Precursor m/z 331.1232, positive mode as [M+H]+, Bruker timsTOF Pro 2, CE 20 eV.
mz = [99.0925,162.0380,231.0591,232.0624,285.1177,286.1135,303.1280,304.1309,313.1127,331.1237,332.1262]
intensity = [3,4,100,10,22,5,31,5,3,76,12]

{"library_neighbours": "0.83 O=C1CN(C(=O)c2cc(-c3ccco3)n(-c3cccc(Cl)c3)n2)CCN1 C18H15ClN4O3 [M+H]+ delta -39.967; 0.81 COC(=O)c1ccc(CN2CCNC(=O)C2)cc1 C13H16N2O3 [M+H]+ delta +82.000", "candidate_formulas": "C16H18N4O2S (+2.7 ppm), C11H24FN2O4PS (-5.8 ppm), C17H19N2O3P (+7.9 ppm), C8H17ClF2N8O2 (+8.5 ppm); 69 CHNOPSFCl formulas within 10 ppm", "formula": "C16H18N4O2S", "fragments": "303.1280 C15H19N4OS+, 285.1177 C15H17N4S+, 231.0591 C12H11N2OS+, 162.0380 C9H8NS+", "smiles": "O=C1CN(CCNC(=O)c2nc(-c3ccccc3)cs2)CCN1"}
